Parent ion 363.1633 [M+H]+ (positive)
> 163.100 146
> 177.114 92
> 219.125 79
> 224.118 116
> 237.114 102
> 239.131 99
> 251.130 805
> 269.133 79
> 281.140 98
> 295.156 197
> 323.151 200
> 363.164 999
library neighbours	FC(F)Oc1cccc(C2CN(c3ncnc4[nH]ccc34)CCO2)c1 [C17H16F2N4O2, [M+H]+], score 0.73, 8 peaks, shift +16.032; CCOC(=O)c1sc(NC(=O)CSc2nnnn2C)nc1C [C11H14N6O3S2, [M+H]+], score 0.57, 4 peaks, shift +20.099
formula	C18H20F2N4O2
fragments	323.151 C18H19N4O2+; 251.130 C15H15N4+; 224.118 C14H14N3+
groups	benzene ring, morpholine, pyrimidine
smiles	FC(F)Oc1cccc(C2CN(c3cc(NC4CC4)ncn3)CCO2)c1
name	N-cyclopropyl-6-{2-[3-(difluoromethoxy)phenyl]morpholin-4-yl}pyrimidin-4-amine
instrument	Bruker timsTOF Pro 2
collision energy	40 eV
ccs	183.3
